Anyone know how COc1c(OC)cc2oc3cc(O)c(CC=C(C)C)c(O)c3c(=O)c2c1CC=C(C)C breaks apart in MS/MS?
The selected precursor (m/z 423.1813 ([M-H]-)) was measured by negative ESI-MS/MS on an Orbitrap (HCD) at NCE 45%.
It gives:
s (30-100%): 353.1031,365.1031,393.1349 | m (5-30%): 307.0247,339.0871,350.0801,423.1817 | w (0-5%): 295.0242,338.0801,408.1581
